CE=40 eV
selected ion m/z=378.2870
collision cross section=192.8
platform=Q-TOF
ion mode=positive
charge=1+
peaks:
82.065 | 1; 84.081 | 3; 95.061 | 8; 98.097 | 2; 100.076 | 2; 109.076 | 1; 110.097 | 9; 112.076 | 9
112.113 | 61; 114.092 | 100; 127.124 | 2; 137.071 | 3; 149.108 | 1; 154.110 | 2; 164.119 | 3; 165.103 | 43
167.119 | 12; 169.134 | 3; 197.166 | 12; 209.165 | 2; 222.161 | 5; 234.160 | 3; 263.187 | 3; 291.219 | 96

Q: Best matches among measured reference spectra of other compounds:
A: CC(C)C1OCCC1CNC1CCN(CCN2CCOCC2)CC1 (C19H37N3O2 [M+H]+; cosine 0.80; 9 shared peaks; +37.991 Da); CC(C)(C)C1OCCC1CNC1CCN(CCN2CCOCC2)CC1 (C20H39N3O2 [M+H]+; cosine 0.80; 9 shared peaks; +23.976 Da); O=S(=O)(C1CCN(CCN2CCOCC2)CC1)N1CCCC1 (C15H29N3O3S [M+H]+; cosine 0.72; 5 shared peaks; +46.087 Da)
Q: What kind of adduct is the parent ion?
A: [M+H]+
Q: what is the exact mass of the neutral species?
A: 377.2791
Q: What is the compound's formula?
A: C20H35N5O2
Q: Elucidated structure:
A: Cn1cc(C2OCCCC2NC2CCN(CCN3CCOCC3)CC2)cn1
